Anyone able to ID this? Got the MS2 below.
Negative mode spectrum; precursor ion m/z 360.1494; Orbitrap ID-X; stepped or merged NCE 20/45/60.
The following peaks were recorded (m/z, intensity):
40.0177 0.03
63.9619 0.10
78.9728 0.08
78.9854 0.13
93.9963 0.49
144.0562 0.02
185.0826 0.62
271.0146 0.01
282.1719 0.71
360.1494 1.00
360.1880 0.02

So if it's [M-H]-, the molecule itself is 360.1494 + 1.0073 = 361.1567 Da.
Candidates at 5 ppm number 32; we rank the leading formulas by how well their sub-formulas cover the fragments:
C13H28FNO7S -1.0 ppm, 98%
C17H23N5O2S -1.6 ppm, 98%
C16H27NO6S +2.1 ppm, 70%
Rather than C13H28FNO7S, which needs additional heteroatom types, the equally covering C17H23N5O2S is selected (-1.6 ppm, RDBE 9).
Proposed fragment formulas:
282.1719 C16H20N5-, loss of CH2O2S
185.0826 C10H9N4-, loss of C7H13NO2S
93.9963 CH4NO2S-, loss of C16H18N4
78.9854 CH3O2S-, loss of C16H19N5
78.9728 HNO2S-, loss of C17H21N4
63.9619 O2S-, loss of C17H22N5
For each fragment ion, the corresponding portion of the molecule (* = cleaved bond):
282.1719 *NCC1CCCC1Nc1cc(-c2ccccn2)nc(C)n1
185.0826 *Nc1cc(-c2ccccn2)nc(C)n1
93.9963 *NS(C)(=O)=O
78.9854 *S(C)(=O)=O
Answer: C17H23N5O2S, Cc1nc(NC2CCCC2CNS(C)(=O)=O)cc(-c2ccccn2)n1
